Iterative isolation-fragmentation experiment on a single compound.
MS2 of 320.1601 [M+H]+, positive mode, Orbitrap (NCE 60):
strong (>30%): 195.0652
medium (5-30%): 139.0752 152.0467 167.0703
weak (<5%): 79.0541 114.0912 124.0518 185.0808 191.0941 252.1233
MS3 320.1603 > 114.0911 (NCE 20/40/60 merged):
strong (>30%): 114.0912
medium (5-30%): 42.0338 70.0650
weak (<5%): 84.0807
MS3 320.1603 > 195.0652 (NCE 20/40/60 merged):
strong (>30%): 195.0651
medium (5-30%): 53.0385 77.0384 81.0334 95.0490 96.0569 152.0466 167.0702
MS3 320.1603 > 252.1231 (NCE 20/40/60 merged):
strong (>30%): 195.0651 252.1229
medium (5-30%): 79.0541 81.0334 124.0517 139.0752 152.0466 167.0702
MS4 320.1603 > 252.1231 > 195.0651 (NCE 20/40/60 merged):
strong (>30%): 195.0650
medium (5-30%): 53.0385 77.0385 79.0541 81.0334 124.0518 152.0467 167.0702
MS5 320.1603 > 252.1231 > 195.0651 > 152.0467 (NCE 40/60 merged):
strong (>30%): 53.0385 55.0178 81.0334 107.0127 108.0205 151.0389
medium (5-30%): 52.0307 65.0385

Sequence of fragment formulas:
C16H22N3O4+ -(C6H11N3)-> C10H11O4+
C16H22N3O4+ -(C3H4N2)-> C13H18NO4+ -(C3H7N)-> C10H11O4+ -(C2H3O)-> C8H8O3+
Formula	C16H21N3O4
Smiles	O=C(NCCCn1ccnc1)c1cc(OC)c(OC)c(OC)c1
